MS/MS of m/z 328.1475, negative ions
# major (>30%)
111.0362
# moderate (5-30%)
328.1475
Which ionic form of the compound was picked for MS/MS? [M-H]-
Possible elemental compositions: C15H21F2N3O3 (-1.0 ppm), C18H20FN3O2 (+2.5 ppm), C11H25F2N5S2 (+8.6 ppm); 43 CHNOPSFCl formulas within 10 ppm
What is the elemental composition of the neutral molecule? C18H20FN3O2
Deduced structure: O=C(NCc1ccccc1OC1CCCC1)Nc1ccncc1F
Instrument: Bruker timsTOF Pro 2
Collision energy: 20 eV
CCS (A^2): 180.4
